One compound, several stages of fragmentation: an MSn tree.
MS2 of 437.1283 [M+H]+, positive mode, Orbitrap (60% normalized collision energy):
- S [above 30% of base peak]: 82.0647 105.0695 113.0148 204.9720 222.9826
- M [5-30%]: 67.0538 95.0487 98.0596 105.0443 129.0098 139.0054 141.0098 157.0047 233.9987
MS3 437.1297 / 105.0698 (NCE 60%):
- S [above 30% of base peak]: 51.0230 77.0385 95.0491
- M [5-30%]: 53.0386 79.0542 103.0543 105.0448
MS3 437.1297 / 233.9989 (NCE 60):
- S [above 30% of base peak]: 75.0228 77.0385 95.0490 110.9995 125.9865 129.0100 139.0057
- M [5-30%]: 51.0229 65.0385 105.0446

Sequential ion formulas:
C21H26ClN2O4S+, minus C13H17ClN2O4S gives C8H9+
C21H26ClN2O4S+, minus C13H17NO gives C8H9ClNO3S+
Deduce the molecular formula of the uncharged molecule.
C21H25ClN2O4S
Structural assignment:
c1c(Cl)ccc(OC)c1S(=O)(=O)N1CCC(C(=O)NCCc2ccccc2)CC1
